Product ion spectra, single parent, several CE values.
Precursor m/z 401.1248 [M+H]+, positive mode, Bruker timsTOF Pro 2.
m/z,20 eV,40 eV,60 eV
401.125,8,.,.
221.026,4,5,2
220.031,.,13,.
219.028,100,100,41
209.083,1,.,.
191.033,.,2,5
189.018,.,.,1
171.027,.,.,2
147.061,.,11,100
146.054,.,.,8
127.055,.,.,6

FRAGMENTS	219.028 C12H8FOS+
FORMULA	C20H18F2N4OS
SMILES	Cc1cc(C(=O)N2CCN(c3ncc(F)cn3)CC2)sc1-c1ccc(F)cc1
